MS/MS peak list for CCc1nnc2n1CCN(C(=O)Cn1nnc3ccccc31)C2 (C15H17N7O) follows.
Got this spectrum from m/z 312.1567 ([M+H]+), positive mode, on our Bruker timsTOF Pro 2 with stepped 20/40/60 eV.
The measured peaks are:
dominant: m/z 151.0983, 312.1571
intermediate: m/z 98.0714, 110.0716, 111.0792, 124.0873, 153.1128, 194.1167, 213.1135, 284.1510
minor: m/z 77.0387, 96.0556, 104.0495, 106.0651, 130.0647, 146.0601, 165.1134, 173.0711, 179.0930, 187.0885
CCS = 167.4
